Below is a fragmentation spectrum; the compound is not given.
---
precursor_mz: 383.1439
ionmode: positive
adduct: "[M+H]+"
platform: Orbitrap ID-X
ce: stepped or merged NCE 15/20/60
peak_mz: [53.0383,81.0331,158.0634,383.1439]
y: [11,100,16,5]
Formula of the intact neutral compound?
C21H22N2O3S
Can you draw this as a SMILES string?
O=C(c1cc(-c2ccccc2)on1)N1CCC(CSCc2ccco2)CC1
